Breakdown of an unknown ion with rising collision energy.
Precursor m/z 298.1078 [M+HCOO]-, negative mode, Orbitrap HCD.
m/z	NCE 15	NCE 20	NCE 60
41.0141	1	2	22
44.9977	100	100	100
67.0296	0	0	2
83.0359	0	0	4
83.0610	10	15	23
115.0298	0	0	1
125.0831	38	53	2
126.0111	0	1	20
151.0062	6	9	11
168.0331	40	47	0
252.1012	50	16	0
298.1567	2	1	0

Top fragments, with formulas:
252.1012 C11H15ClN5-, 168.0331 C7H7ClN3-, 151.0062 C7H4ClN2-, 126.0111 C6H5ClN-, 125.0831 C5H9N4-, 83.0610 C4H7N2-, 41.0141 CHN2-
Identify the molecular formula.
C11H16ClN5
Compound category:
Guanidines
Compound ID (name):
chlorguanide
Elucidated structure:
CC(C)N=C(N)N=C(N)Nc1ccc(Cl)cc1
